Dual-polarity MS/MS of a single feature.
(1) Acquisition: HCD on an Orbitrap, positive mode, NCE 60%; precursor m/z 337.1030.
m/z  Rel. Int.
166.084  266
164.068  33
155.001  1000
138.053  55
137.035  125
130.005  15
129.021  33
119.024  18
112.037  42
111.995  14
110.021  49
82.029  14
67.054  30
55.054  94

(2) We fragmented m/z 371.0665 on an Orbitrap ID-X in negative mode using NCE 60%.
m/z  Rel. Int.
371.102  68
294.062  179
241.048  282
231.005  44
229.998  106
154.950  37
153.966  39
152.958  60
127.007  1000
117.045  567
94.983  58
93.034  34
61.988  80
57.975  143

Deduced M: 336.0957 from 337.1030 as [M+H]+; 336.0971 from 371.0665 as [M+Cl]-.
{"formula": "C13H16ClF3N4O", "fragments": "from the [M+Cl]- precursor, 294.062 C11H12ClF3N3O-; 127.007 C5H4ClN2-; 93.034 C6H5O-", "smiles": "O=C(NCC1CCN(CC(F)(F)F)C1)Nc1cncc(Cl)c1"}
